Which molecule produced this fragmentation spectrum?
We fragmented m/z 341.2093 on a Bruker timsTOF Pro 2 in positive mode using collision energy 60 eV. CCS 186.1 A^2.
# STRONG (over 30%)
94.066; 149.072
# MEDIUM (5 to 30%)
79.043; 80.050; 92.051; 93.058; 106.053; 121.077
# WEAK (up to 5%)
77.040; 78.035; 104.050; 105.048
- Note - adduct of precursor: [M+H]+
- Elemental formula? C18H24N6O
- Propose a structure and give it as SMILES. Cc1ccc(NC2CCN(C(=O)c3ccc(N(C)C)nc3)CC2)nn1
